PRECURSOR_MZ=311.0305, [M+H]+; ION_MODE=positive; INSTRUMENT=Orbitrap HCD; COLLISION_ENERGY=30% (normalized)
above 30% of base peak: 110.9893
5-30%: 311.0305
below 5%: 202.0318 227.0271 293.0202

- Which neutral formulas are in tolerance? C6H14ClF2N4O2PS (+0.2 ppm), C16H10N2OS2 (-0.7 ppm), C13H11FN2O2S2 (-4.4 ppm); 45 CHNOPSFCl formulas within 5 ppm
- Which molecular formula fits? C16H10N2OS2
- Annotate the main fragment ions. 293.0202 C16H9N2S2+, 110.9893 C5H3OS+
- Deduced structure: O=C(Nc1nc2c(ccc3ccccc32)s1)c1cccs1
